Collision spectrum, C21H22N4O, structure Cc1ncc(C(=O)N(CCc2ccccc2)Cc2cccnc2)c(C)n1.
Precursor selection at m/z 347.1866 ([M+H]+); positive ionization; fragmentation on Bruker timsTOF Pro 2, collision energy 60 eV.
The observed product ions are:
135.0557 98
107.0605 96
105.0702 56
103.0542 23
94.0654 100
94.0289 75
93.0575 87
92.0497 49
80.0495 80
77.0388 27
66.0337 21
Collision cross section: 185.9
